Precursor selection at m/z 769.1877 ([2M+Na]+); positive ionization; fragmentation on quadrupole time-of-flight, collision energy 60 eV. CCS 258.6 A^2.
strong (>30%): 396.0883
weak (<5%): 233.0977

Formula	C19H19NO5S
Fragments	396.0883 C19H19NNaO5S+
Groups	carboxylic acid, amide, sulfone, benzene ring, pyrrolidine
Name	1-{2-[(benzenesulfonyl)methyl]benzoyl}pyrrolidine-3-carboxylic acid
Smiles	O=C(O)C1CCN(C(=O)c2ccccc2CS(=O)(=O)c2ccccc2)C1
